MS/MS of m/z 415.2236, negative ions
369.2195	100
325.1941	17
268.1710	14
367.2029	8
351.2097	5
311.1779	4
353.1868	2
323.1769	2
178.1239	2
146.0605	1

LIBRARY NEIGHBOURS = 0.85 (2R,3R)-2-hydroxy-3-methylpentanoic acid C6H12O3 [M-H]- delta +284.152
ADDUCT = [M+HCOO]-
FORMULA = C22H30N2O3
PRECURSOR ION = C23H31N2O5-
FRAGMENTS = 369.2195 C22H29N2O3-; 351.2097 C22H27N2O2-; 325.1941 C20H25N2O2-; 311.1779 C19H23N2O2-; 268.1710 C18H22NO-
RDBE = 9
SMILES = CC(O)CNC(=O)c1ccc(CNC(=O)C23CC4CC(CC(C4)C2)C3)cc1
NAME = N-[(4-{[(2R)-2-hydroxypropyl]carbamoyl}phenyl)methyl]adamantane-1-carboxamide
INSTRUMENT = Bruker timsTOF Pro 2
COLLISION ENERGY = 40 eV
CCS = 205.6
